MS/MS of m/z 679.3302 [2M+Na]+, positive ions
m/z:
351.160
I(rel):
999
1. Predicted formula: C18H21FN4O
2. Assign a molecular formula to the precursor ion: C36H42F2N8NaO2+
3. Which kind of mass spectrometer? Bruker timsTOF Pro 2
4. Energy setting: 40 eV
5. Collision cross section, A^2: 246.1
